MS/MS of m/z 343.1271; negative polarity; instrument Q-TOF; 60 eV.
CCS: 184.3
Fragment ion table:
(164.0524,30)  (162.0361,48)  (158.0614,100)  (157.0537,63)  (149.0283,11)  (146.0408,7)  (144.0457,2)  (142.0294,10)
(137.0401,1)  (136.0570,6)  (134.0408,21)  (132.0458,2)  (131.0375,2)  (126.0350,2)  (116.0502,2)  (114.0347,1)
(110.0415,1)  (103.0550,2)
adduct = [M-H]-
formula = C19H18F2N2O2
smiles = CC(NC(=O)CCc1ccc(F)cc1F)c1ccc2c(c1)CC(=O)N2
